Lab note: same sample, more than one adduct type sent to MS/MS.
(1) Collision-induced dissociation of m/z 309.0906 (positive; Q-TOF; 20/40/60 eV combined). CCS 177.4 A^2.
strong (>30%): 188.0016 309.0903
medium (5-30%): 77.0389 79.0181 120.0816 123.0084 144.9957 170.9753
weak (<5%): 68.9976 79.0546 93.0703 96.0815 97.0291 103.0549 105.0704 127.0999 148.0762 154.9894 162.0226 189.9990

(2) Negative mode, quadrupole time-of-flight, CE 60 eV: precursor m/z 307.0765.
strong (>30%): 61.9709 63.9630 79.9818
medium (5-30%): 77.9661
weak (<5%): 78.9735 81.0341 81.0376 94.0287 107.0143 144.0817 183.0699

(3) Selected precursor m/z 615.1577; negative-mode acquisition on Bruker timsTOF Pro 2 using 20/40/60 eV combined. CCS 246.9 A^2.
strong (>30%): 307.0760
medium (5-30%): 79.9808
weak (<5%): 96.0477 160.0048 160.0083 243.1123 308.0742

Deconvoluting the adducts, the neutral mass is 308.0833 from 309.0906 as [M+H]+, 308.0838 from 307.0765 as [M-H]-, 308.0825 from 615.1577 as [2M-H]-.
FORMULA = C14H16N2O4S
FRAGMENTS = from the [M+H]+ precursor, 188.0016 C6H6NO4S+; 170.9753 C6H3O4S+; 144.9957 C5H5O3S+; 120.0816 C8H10N+; 77.0389 C6H5+
SMILES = CCc1ccc(NC(=O)c2cc(S(N)(=O)=O)c(C)o2)cc1
